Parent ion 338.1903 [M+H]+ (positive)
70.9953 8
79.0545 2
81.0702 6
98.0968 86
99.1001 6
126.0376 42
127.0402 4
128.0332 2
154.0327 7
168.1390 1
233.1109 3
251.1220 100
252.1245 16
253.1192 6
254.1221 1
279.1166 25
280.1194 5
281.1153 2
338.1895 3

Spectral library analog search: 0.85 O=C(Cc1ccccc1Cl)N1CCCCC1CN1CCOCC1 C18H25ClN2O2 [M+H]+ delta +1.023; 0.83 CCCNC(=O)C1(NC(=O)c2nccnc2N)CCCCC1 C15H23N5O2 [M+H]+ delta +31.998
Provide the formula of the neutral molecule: C17H27N3O2S
Major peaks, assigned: 279.1166 C14H19N2O2S+; 251.1220 C13H19N2OS+; 233.1109 C13H17N2S+; 154.0327 C7H8NOS+; 126.0376 C6H8NS+; 98.0968 C6H12N+; 81.0702 C6H9+
Groups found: amide, thiazole
Putative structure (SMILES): CCCNC(=O)C1(NC(=O)Cc2csc(CC)n2)CCCCC1
Instrument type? Bruker timsTOF Pro 2
Energy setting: 20/40/60 eV combined
CCS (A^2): 182.0
